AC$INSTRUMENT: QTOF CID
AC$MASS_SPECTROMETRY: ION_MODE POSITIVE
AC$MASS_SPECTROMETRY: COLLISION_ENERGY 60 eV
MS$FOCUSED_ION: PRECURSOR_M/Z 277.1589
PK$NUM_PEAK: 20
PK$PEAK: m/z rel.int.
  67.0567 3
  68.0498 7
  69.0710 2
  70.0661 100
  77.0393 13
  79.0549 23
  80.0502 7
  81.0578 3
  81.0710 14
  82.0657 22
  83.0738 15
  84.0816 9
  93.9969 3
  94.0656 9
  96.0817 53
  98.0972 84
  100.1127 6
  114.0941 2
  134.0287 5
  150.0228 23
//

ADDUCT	[M+H]+
FORMULA	C12H24N2O3S
GROUPS	alcohol, sulfonamide, pyrrolidine
SMILES	O=S(=O)(N1CCCCCC1)N1CCCC1CCO
